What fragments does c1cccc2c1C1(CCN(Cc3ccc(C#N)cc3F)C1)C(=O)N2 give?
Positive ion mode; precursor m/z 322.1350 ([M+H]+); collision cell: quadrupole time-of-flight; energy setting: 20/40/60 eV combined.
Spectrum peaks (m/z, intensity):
strong (>30%): 134.0404 [C8H5FN+] 160.0762 [C10H10NO+] 322.1359 [C19H17FN3O+]
medium (5-30%): 107.0297 [C7H4F+] 115.0546 [C9H7+] 117.0577 [C8H7N+] 132.0448 [C8H6NO+] 132.0812 [C9H10N+] 142.0655 [C10H8N+] 145.0526 [C9H7NO+] 187.0870 [C11H11N2O+]
weak (<5%): 116.0525 130.0657 146.0601 [C9H8NO+] 158.0605 [C10H8NO+] 163.0672 [C9H8FN2+]
